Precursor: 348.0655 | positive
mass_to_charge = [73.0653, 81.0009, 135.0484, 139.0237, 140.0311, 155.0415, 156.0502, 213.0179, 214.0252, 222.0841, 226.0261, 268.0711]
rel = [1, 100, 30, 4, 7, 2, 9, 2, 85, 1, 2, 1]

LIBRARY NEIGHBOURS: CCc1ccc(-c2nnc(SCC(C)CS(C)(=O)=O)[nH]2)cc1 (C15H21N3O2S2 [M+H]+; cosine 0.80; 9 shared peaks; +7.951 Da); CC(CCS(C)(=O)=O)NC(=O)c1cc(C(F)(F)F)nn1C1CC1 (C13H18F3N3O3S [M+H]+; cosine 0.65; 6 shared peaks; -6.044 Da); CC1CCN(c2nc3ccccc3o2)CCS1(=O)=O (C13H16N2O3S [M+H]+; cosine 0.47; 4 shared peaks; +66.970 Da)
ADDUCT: [M+H]+
FORMULA: C13H15F2N3O2S2
FRAGMENTS: 214.0252 C8H6F2N3S+, 139.0237 C4H11OS2+, 135.0484 C5H11O2S+, 81.0009 CH5O2S+
NAME: 5-(3,5-difluorophenyl)-3-[(3-methanesulfonyl-2-methylpropyl)sulfanyl]-1H-1,2,4-triazole
SMILES: CC(CSc1n[nH]c(-c2cc(F)cc(F)c2)n1)CS(C)(=O)=O
INSTRUMENT: Bruker timsTOF Pro 2
COLLISION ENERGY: 40 eV
CCS: 173.1
